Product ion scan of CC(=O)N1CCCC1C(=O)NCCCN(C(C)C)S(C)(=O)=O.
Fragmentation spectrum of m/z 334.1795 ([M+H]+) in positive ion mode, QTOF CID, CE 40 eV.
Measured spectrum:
70.0659 54 C4H8N+
112.0765 100 C6H10NO+
140.0711 9 C7H10NO2+
150.0593 2 C5H12NO2S+
153.0700 3
178.0916 3 C7H16NO2S+
195.1171 7 C7H19N2O2S+
